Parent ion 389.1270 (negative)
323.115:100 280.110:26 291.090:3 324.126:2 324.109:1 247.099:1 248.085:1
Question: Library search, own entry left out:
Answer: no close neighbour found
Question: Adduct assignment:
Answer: [M+HCOO]-
Question: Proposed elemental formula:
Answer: C17H17FN4O3
Question: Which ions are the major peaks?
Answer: 323.115 C17H15N4O3-
Question: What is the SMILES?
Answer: COC1CC(C(N)=O)N(C(=O)c2ccc(-c3cncnc3)cc2F)C1
Question: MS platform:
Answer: Bruker timsTOF Pro 2
Question: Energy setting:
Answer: 20 eV
Question: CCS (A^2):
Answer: 198.9
